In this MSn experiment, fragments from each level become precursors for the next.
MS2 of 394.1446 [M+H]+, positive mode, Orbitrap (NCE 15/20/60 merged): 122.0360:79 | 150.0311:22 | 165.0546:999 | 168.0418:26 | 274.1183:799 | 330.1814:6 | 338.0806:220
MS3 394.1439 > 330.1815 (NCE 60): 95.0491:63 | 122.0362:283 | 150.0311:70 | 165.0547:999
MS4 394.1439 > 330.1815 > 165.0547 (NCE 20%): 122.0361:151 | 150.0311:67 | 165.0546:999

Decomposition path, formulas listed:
C18H24N3O5S+ -(O2S)-> C18H24N3O3+ -(C9H15N3)-> C9H9O3+
formula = C18H23N3O5S
smiles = COc1cccc(C(=O)Nc2c3c(nn2C(C)(C)C)CS(=O)(=O)C3)c1OC
